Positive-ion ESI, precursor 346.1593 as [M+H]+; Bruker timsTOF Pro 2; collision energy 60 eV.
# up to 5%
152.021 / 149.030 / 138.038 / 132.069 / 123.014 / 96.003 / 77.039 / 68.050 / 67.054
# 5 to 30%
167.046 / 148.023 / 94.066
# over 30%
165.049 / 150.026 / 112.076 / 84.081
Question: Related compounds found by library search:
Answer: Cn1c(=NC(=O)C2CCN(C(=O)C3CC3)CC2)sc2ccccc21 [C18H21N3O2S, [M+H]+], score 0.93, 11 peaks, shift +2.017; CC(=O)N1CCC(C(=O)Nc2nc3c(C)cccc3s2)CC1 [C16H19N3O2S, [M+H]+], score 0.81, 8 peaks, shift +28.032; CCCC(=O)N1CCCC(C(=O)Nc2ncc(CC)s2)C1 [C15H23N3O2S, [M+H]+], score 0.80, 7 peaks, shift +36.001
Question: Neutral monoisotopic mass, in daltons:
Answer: 345.1511
Question: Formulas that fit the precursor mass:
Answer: C18H23N3O2S (+2.7 ppm), C14H27Cl2F2N3 (-8.7 ppm), C13H28ClNO7 (-9.9 ppm); 59 CHNOPSFCl formulas within 10 ppm
Question: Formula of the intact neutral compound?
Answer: C18H23N3O2S
Question: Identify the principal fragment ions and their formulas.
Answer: 165.049 C8H9N2S+; 150.026 C7H6N2S+; 84.081 C5H10N+
Question: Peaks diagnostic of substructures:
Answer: 84.081 = tetrahydropyridinium (piperidine type); 77.039 = phenyl
Question: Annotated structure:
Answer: c1(=NC(=O)C2CCN(C(=O)CCC)CC2)sc2ccccc2n1C
